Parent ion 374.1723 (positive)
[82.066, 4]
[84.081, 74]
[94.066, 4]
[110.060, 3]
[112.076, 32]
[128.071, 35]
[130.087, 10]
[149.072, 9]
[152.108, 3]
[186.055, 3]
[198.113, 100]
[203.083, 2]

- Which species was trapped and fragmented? [M+H]+
- Formula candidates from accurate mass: C10H25F2N9S2 (+2.1 ppm), C19H23N3O5 (+3.4 ppm), C19H23F4NO2 (-3.9 ppm), C12H26ClF2N7S (+6.2 ppm), C20H24FN3OS (+7.0 ppm); 71 CHNOPSFCl formulas within 10 ppm
- Predicted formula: C19H23N3O5
- Assign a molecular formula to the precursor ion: C19H24N3O5+
- Propose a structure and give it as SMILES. COc1ccc(-c2noc(CCCC(=O)N3CCCC(C(=O)O)C3)n2)cc1
- Putative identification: 1-{4-[3-(4-methoxyphenyl)-1,2,4-oxadiazol-5-yl]butanoyl}piperidine-3-carboxylic acid
- Instrument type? Bruker timsTOF Pro 2
- Energy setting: 60 eV
- CCS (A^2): 188.5
